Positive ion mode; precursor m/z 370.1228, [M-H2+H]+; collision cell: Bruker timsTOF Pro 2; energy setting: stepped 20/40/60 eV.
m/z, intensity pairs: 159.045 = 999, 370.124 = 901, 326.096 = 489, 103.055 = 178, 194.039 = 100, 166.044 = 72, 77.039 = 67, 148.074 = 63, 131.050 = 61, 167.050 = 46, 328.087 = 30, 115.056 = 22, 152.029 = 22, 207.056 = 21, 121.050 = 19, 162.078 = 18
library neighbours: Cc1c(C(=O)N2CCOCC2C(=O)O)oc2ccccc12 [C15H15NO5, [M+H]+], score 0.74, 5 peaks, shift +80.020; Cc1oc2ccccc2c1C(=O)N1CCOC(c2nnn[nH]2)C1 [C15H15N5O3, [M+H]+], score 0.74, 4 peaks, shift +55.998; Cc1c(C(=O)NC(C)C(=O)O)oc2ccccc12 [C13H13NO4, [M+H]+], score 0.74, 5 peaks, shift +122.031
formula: C19H21N3O3S
diagnostic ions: 77.039 = phenyl
name: 1-[3-(ethoxymethyl)-1-benzofuran-2-carbonyl]-4-(1,3-thiazol-2-yl)piperazine
smiles: n1ccsc1N1CCN(C(=O)c2oc3ccccc3c2COCC)CC1
